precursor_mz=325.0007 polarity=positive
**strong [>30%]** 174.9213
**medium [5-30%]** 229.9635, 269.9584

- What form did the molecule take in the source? [M+H]+
- Monoisotopic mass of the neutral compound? 323.9932
- Formula: C13H13BrN2OS
- Give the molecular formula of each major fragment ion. 229.9635 C8H9BrNS+, 174.9213 C5H4BrS+
- Determine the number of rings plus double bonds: 8
- Write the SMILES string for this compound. Brc1ccc(CN2CC(Oc3ccncc3)C2)s1
- Name: 4-({1-[(5-bromothiophen-2-yl)methyl]azetidin-3-yl}oxy)pyridine
- MS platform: Orbitrap ID-X
- Collision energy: NCE 20%
